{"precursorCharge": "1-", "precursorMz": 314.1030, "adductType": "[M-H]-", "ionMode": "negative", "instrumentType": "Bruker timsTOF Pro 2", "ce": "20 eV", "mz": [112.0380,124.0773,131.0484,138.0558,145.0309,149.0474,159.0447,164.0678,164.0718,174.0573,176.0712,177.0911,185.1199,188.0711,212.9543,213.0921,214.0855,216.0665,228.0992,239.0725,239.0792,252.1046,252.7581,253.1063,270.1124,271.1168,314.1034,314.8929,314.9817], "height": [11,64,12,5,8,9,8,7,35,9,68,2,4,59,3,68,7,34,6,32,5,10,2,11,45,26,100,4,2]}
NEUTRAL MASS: 315.1107
FORMULA: C17H17NO5
GROUPS: carboxylic acid, amide, benzene ring, furan
SMILES: Cc1oc(CN(C)C(=O)C2Cc3ccccc3O2)cc1C(=O)O
